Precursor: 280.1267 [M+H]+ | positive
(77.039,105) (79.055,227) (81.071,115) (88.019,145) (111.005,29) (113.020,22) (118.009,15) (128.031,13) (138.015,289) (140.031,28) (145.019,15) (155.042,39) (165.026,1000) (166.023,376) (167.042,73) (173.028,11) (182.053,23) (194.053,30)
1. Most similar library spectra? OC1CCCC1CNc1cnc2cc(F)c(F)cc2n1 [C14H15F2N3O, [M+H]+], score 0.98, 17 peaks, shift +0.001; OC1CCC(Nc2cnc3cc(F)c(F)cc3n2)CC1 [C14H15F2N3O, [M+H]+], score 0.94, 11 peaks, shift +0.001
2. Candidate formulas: C12H20F2NO2P (-2.0 ppm), C14H15F2N3O (+4.0 ppm), C8H17F4N3O3 (-4.2 ppm), C8H18ClN7O2 (-5.8 ppm), C17H14FN3 (+8.1 ppm); 19 CHNOPSFCl formulas within 10 ppm
3. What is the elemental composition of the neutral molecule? C14H15F2N3O
4. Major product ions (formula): 167.042 C8H5F2N2+; 165.026 C8H3F2N2+; 81.071 C6H9+
5. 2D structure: OC1CCC(CNc2cnc3cc(F)c(F)cc3n2)C1
6. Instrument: Bruker timsTOF Pro 2
7. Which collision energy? 60 eV
